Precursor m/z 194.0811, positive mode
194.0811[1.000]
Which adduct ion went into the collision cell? [M+H]+
Formula: C10H11NO3
Structure, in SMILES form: Cc1cc(=O)c(C(=O)O)cn1C1CC1
MS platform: Orbitrap ID-X
Which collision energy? 20% (normalized)
